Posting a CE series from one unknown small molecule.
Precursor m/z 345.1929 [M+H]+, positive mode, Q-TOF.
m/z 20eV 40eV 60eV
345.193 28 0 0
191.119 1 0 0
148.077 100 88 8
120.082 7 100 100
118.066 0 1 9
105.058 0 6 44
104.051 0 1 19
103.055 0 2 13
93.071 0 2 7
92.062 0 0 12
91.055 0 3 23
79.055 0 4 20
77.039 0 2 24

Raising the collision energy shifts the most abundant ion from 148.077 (C9H10NO+) to 120.082 (C8H10N+).
{"fragments": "148.077 C9H10NO+; 120.082 C8H10N+; 105.058 C7H7N+; 104.051 C7H6N+; 103.055 C8H7+; 91.055 C7H7+; 79.055 C6H7+; 77.039 C6H5+", "formula": "C18H24N4O3", "smiles": "CC(C)c1nnc(C2CN(C(=O)c3cccc(N(C)C)c3)CCO2)o1"}
